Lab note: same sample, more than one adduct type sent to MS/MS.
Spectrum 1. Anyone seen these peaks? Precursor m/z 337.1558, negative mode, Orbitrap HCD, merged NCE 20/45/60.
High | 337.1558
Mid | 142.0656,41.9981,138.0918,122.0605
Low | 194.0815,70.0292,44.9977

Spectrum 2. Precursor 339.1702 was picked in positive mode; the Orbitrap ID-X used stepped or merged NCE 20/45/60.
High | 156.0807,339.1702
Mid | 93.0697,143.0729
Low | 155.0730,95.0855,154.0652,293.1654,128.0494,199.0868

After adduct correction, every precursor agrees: 338.1631 from 337.1558 as [M-H]-, 338.1629 from 339.1702 as [M+H]+.
1. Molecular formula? C20H22N2O3
2. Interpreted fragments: from the [M+H]+ precursor, 156.0807 C11H10N+, 143.0729 C10H9N+, 93.0697 C7H9+
3. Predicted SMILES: c12ccccc1cc(CCNC(=O)C13CCC(C(=O)O)(CC1)C3)cn2
